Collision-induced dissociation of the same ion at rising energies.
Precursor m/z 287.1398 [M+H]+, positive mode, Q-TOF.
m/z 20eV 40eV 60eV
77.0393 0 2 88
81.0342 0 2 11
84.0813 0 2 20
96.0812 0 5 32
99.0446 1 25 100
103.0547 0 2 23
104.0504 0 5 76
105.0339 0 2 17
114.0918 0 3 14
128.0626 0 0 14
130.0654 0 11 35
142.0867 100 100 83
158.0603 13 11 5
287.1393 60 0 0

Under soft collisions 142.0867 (C7H12NO2+) leads; under hard collisions 99.0446 (C5H7O2+) leads.
Question: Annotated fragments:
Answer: 158.0603 C10H8NO+, 142.0867 C7H12NO2+, 130.0654 C9H8N+, 114.0918 C6H12NO+, 105.0339 C7H5O+, 104.0504 C7H6N+, 99.0446 C5H7O2+, 96.0812 C6H10N+
Question: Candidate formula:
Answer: C16H18N2O3
Question: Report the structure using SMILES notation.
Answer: O=C(O)C1CCCN(Cc2cc(-c3ccccc3)no2)C1
